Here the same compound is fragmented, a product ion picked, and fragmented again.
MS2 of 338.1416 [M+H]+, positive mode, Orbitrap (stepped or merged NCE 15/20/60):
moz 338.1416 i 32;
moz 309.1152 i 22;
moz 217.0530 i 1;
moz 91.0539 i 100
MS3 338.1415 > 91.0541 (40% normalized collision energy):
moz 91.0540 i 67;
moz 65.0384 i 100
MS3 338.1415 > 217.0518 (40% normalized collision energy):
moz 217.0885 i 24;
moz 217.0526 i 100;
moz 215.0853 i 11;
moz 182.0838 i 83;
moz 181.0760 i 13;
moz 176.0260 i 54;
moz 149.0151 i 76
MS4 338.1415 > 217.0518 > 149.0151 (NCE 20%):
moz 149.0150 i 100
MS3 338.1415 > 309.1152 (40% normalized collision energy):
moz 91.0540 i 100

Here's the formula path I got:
C20H21ClN3+ -(C13H14ClN3)-> C7H7+
C20H21ClN3+ -(C8H11N)-> C12H10ClN2+
C20H21ClN3+ -(CH3N)-> C19H18ClN2+
{"formula": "C20H20ClN3", "smiles": "Clc1ccc(-c2nn(Cc3ccccc3)c3c2CCNCC3)cc1"}
